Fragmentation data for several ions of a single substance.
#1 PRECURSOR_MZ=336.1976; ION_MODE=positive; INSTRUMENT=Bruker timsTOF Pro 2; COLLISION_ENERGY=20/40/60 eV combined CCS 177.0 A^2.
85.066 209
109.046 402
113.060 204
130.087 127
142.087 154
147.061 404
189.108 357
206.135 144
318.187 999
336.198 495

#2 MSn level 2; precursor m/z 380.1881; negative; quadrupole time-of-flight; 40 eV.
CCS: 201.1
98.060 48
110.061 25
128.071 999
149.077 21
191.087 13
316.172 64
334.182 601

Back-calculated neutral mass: 335.1903 from 336.1976 as [M+H]+; 335.1899 from 380.1881 as [M+HCOO]-.
- What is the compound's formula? C19H26FNO3
- Product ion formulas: from the [M+HCOO]- precursor, 334.182 C19H25FNO3-; 316.172 C19H23FNO2-; 128.071 C6H10NO2-; 98.060 C5H8NO-
- Assigned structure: O=C(NCC1(Cc2ccc(F)cc2)CCCC1O)C1CCOCC1
